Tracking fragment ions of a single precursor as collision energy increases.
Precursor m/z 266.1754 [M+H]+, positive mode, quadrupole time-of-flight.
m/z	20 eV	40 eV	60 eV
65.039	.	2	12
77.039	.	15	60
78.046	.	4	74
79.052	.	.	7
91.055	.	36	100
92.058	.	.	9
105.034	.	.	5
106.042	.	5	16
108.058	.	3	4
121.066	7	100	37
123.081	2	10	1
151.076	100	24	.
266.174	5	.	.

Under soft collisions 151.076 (C9H11O2+) leads; under hard collisions 91.055 (C7H7+) leads.
Fragments	151.076 C9H11O2+, 121.066 C8H9O+, 106.042 C7H6O+, 91.055 C7H7+, 78.046 C6H6+, 77.039 C6H5+, 65.039 C5H5+
Formula	C15H23NO3
Smiles	COc1ccc(OC)c(CNC2CCC(O)CC2)c1
